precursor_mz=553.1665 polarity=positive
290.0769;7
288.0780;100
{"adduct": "[2M+Na]+", "neutral_mass": "265.0885", "formula": "C12H15N3O2S", "precursor_ion": "C24H30N6NaO4S2+", "instrument": "Bruker timsTOF Pro 2", "collision_energy": "40 eV", "ccs": "232.8"}
